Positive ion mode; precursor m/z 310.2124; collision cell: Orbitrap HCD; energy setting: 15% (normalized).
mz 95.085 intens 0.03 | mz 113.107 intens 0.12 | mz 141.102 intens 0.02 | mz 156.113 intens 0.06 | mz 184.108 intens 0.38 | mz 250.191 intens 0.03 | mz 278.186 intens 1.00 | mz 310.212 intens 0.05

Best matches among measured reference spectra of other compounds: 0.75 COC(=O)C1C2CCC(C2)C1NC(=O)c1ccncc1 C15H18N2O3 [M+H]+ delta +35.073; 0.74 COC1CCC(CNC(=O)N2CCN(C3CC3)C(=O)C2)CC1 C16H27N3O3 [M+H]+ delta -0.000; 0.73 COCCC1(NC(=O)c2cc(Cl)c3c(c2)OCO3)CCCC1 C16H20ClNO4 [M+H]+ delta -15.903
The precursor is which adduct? [M+H]+
Possible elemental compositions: C16H27N3O3 (-0.4 ppm), C9H27N9OS (-2.6 ppm), C10H28N7O2P (+3.0 ppm), C13H28FN3O4 (-4.1 ppm), C9H24FN9O2 (+4.6 ppm); 7 CHNOPSFCl formulas within 5 ppm
Give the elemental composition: C16H27N3O3
Neutral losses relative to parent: CH4O (methanol) to 278.186
Structure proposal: COC1(CNC(=O)N2CCN(C3CC3)C(=O)C2)CCCCC1
